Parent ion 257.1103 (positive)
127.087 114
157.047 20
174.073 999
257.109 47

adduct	[M+H]+
candidate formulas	C14H18ClFO (0.0 ppm), C15H16N2S (-1.5 ppm), C12H14F2N2O2 (+2.7 ppm), C15H13FN2O (+7.2 ppm); 17 CHNOPSFCl formulas within 10 ppm
formula	C12H14F2N2O2
fragments	174.073 C8H10F2NO+; 127.087 C6H11N2O+
rdbe	6
groups	urea, benzene ring, aryl fluoride
smiles	C=CCNC(=O)NCCOc1ccc(F)cc1F
instrument	Bruker timsTOF Pro 2
collision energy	20 eV
ccs	154.3
